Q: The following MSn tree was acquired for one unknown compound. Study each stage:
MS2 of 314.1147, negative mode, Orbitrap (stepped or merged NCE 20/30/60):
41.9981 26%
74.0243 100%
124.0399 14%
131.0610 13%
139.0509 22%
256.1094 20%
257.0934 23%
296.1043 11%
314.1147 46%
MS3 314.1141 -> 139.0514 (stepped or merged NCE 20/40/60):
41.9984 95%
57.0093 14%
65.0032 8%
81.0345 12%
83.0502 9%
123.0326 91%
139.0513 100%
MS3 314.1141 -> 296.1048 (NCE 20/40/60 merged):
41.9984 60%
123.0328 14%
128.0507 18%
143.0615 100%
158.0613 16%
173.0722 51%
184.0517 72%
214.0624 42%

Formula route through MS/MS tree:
C16H16N3O4- -(H2O)-> C16H14N3O3-
State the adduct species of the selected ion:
[M-H]-
Elemental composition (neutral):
C16H17N3O4
Propose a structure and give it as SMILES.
CC(=NNC(=O)c1ccoc1C)c1ccccc1OCC(N)=O
